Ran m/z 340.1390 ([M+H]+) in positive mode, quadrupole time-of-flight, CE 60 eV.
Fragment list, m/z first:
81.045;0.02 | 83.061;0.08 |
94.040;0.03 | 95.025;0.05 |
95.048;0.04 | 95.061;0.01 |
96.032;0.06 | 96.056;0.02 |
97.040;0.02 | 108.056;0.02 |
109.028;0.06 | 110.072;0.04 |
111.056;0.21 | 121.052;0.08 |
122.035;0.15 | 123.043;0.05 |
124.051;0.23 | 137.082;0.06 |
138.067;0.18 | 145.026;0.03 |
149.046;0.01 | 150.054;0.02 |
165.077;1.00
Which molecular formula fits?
C15H16F3N5O
What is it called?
3-[4-(dimethylamino)pyrimidin-5-yl]-1-methyl-1-[(3,4,5-trifluorophenyl)methyl]urea
Structure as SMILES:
CN(Cc1cc(F)c(F)c(F)c1)C(=O)Nc1cncnc1N(C)C
